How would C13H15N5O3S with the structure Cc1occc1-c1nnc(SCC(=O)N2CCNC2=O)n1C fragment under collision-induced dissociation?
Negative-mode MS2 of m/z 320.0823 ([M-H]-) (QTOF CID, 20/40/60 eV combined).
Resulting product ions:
over 30%: [194.0372 / 194.0406 [C8H8N3OS-]]
5 to 30%: [107.0385 / 120.0577 [C6H6N3-] / 194.0447]
up to 5%: [193.0408]
CCS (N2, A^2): 170.4
